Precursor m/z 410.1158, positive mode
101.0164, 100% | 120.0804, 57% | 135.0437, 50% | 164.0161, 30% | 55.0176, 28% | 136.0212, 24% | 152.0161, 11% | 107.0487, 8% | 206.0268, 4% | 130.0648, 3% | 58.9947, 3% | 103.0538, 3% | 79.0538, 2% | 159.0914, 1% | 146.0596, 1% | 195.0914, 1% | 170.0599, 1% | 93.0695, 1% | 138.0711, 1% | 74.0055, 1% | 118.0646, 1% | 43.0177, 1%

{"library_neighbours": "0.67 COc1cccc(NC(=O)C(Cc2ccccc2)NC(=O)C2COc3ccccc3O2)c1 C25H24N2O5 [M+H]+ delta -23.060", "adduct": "[M+H]+", "formula": "C21H19N3O4S", "instrument": "Orbitrap ID-X", "collision_energy": "NCE 60%"}
